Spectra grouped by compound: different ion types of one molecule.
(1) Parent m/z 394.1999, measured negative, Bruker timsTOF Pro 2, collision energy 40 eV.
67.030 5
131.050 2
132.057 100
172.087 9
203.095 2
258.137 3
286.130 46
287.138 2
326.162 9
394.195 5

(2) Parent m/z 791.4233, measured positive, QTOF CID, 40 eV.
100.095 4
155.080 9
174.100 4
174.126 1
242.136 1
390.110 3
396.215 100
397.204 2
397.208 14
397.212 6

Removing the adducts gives 395.2072 from 394.1999 as [M-H]-, 395.2080 from 791.4233 as [2M+H]+.
Question: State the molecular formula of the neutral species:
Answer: C20H25N7O2
Question: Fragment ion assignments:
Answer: from the [M-H]- precursor, 326.162 C17H20N5O2-, 286.130 C14H16N5O2-, 172.087 C10H10N3-, 132.057 C7H6N3-, 67.030 C3H3N2-
Question: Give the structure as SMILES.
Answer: CC(C(=O)Nc1nc2ccccc2n1CCCn1ccnc1)N1CCNCC1=O
